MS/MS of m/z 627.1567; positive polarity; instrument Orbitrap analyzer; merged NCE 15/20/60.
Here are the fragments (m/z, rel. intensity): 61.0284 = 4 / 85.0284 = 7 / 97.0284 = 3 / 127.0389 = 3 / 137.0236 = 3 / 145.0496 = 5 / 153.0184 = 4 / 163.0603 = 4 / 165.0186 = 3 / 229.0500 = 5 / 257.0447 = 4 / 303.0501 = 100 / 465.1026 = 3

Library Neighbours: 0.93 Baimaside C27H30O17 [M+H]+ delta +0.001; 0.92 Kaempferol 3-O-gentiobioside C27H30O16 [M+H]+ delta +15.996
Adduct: [M+H]+
Formula: C27H30O17
Fragments: 303.0501 C15H11O7+; 145.0496 C6H9O4+; 85.0284 C4H5O2+
Np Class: Shikimates and Phenylpropanoids > Flavonoids
Smiles: O=c1c(OC2OC(CO)C(OC3OC(CO)C(O)C(O)C3O)C(O)C2O)c(-c2ccc(O)c(O)c2)oc2cc(O)cc(O)c12
